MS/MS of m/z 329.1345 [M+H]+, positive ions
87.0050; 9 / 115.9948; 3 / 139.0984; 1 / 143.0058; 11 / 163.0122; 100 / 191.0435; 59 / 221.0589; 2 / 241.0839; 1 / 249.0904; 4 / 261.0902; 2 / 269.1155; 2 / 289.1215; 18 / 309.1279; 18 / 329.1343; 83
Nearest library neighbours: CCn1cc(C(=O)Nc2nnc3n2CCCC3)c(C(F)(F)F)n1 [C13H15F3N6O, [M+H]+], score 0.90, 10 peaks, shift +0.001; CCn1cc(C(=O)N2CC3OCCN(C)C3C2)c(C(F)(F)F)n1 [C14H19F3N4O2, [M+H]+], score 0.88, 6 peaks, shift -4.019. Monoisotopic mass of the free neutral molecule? 328.1259. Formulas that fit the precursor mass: C10H17ClN10O (-0.9 ppm), C13H15F3N6O (+3.9 ppm), C23H20S (-4.1 ppm), C15H21FN2O3S (+4.7 ppm); 59 CHNOPSFCl formulas within 10 ppm. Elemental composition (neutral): C13H15F3N6O. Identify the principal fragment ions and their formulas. 289.1215 C13H14FN6O+, 191.0435 C7H6F3N2O+, 163.0122 C5H2F3N2O+. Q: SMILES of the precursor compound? n1(C2CC2)c(C)nnc1NC(=O)c1cn(CC)nc1C(F)(F)F. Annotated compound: N-(4-cyclopropyl-5-methyl-4H-1,2,4-triazol-3-yl)-1-ethyl-3-(trifluoromethyl)-1H-pyrazole-4-carboxamide. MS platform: Bruker timsTOF Pro 2. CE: stepped 20/40/60 eV.
